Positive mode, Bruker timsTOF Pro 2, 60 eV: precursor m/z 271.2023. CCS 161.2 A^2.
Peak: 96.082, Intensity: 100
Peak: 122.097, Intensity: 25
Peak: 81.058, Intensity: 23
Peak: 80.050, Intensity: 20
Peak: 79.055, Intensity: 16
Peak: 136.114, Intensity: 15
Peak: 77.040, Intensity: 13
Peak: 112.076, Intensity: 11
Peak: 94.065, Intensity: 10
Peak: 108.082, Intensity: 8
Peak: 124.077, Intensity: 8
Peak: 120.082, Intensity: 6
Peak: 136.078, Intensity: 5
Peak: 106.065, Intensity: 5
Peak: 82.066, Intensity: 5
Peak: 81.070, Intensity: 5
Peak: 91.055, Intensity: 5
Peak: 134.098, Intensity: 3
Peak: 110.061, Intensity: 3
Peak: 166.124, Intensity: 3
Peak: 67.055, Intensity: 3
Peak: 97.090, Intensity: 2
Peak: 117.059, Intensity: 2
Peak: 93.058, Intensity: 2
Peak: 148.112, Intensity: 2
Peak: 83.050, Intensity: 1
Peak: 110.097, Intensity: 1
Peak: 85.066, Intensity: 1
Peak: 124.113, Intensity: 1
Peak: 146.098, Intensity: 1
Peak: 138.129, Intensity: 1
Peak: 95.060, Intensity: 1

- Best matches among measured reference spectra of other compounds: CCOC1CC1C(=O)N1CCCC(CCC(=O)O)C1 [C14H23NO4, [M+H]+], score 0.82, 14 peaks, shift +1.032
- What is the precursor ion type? [M+H]+
- Formula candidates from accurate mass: C14H26N2O3 (+2.5 ppm), C12H23FN6 (-6.7 ppm), C14H26F4 (-7.6 ppm), C7H23FN8O2 (+8.2 ppm)
- Composition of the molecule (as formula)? C14H26N2O3
- Count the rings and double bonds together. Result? 3
- Suggested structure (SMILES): OC1(CC(N)=O)CCCN(CC2CC(OCC)C2)C1
